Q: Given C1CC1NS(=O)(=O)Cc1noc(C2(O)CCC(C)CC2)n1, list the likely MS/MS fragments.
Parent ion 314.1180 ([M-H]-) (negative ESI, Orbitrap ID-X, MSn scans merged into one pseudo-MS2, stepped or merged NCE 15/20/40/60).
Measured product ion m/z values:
63.962	100
250.156	70
159.023	55
103.981	39
180.103	33
102.973	24
41.998	22
181.098	14
41.014	13
40.019	10
110.036	10
138.067	9
